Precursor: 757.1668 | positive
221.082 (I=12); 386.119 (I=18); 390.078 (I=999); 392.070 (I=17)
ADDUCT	[2M+Na]+
FORMULA	C17H18FNO5S
SMILES	O=C(NCC1(O)CCS(=O)(=O)CC1)c1ccc(-c2ccccc2F)o1
INSTRUMENT	Bruker timsTOF Pro 2
COLLISION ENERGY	40 eV
CCS	261.7
